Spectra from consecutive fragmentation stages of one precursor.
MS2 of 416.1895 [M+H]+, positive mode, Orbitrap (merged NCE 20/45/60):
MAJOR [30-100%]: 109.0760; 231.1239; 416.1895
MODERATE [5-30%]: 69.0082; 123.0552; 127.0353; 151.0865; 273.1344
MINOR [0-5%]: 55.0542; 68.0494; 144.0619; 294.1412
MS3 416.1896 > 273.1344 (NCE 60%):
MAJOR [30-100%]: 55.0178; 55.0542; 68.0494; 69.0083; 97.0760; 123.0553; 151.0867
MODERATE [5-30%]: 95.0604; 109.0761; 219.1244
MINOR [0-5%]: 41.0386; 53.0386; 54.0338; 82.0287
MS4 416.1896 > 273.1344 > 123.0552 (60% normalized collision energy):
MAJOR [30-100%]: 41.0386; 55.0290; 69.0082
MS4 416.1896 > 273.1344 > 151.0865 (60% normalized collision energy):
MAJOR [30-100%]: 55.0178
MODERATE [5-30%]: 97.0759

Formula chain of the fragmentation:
C21H24F2N5O2+ -(C7H7F2N)-> C14H17N4O2+ -(C8H10N2O)-> C6H7N2O+
C21H24F2N5O2+ -(C7H7F2N)-> C14H17N4O2+ -(C6H6N2O)-> C8H11N2O+
{"formula": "C21H23F2N5O2", "smiles": "Cc1nn(-c2nc(=O)c(C)c(C)[nH]2)c(C)c1CCC(=O)NCc1c(F)cccc1F"}
